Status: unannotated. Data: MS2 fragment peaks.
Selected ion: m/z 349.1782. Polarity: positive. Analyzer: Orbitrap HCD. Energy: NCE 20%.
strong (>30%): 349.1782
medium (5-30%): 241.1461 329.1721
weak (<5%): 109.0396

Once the [M+H]+ adduct is accounted for, M = 349.1782 - 1.0073 = 348.1709 Da.
The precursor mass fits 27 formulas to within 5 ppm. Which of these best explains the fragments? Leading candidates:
C16H21FN6O2 -0.2 ppm, 100%
C11H22ClFN10 +2.2 ppm, 100%
C10H27Cl2FN8 -3.0 ppm, 100%
C13H22F2N6O3 -3.5 ppm, 100%
Fragment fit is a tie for C16H21FN6O2 and C11H22ClFN10. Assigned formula C16H21FN6O2 (-0.2 ppm, RDBE 9).
Candidate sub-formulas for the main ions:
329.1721 C16H21N6O2+, loss of hydrogen fluoride (FH)
241.1461 C11H18FN4O+, loss of C5H4N2O
Best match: CC(C)c1nc(N2CCN(C(=O)Cn3cccn3)CC2)[nH]c(=O)c1F [C16H21FN6O2]
